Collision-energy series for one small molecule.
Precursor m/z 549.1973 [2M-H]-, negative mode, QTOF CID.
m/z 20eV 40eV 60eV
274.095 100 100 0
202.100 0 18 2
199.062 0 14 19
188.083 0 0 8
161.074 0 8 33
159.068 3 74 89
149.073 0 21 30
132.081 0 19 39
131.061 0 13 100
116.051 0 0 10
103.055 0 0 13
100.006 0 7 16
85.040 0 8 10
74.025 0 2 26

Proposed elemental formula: C12H13N5O3
Suggested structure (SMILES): Cc1ccc(-c2nnn(CC(=O)NCC(=O)O)n2)cc1
